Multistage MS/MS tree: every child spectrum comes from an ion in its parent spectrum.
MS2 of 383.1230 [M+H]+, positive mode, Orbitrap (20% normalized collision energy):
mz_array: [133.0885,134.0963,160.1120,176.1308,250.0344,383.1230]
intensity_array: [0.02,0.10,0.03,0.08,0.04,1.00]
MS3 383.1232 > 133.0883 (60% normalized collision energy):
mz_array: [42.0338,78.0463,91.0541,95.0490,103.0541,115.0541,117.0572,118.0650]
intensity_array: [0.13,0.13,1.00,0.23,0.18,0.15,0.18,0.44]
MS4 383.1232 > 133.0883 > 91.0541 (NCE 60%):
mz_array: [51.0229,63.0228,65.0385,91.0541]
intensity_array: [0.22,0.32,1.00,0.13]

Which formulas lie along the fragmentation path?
C18H21F2N2O3S+ -(C9H10F2NO3S)-> C9H11N+ -(C2H4N)-> C7H7+
Give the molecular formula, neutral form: C18H20F2N2O3S
Best-matching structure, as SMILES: CN1CCN(S(=O)(=O)c2ccccc2OC(F)F)C(c2ccccc2)C1
